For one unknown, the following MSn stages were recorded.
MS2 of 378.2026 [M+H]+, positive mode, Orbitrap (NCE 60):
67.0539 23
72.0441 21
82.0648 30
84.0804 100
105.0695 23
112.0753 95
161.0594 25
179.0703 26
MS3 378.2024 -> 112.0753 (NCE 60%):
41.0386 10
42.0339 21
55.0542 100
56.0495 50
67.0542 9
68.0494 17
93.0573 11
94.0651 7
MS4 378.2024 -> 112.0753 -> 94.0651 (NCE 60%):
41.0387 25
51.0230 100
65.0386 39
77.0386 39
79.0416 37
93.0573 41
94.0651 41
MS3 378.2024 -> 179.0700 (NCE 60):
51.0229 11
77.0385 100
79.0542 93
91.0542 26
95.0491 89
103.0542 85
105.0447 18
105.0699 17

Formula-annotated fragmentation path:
C19H28N3O5+ -(C13H18N2O4)-> C6H10NO+ -(H2O)-> C6H8N+
C19H28N3O5+ -(C9H17N3O2)-> C10H11O3+
Formula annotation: C19H27N3O5
Proposed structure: O=C(NCCc1ccc(C(=O)O)cc1OC)C1CCN(C(=O)N(C)C)CC1
